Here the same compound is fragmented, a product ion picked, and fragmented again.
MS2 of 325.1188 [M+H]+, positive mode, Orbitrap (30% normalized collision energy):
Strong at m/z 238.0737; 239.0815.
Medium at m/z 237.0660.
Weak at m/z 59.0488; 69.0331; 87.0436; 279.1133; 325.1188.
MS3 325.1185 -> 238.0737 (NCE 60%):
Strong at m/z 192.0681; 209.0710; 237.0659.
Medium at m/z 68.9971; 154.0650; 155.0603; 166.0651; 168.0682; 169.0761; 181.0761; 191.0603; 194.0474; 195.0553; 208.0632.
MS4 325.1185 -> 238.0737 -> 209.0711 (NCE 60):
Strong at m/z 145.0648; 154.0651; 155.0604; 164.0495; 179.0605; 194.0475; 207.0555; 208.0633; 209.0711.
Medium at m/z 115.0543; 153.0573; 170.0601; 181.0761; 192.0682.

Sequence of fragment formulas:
C18H17N2O4+ -(C4H7O2)-> C14H10N2O2+ -(CHO)-> C13H9N2O+
Suggest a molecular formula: C18H16N2O4. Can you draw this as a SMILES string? CC(C)(Oc1cc2c(cc1-c1cncc(C#N)c1)CCO2)C(=O)O.
